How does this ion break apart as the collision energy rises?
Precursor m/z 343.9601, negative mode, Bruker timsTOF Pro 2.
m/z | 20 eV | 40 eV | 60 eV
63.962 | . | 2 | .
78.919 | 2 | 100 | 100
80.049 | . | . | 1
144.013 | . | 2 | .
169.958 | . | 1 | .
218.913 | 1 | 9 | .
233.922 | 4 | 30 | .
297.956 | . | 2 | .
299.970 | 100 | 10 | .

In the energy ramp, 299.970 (C11H11BrNO2S-) starts as the base peak and 78.919 (Br-) ends as it.
adduct: [M-H]-
fragments: 299.970 C11H11BrNO2S-, 233.922 C6H5BrNO2S-, 78.919 Br-
formula: C12H12BrNO4S
name: 4-bromo-2-[(cyclopent-2-en-1-yl)sulfamoyl]benzoic acid
smiles: O=C(O)c1ccc(Br)cc1S(=O)(=O)NC1C=CCC1
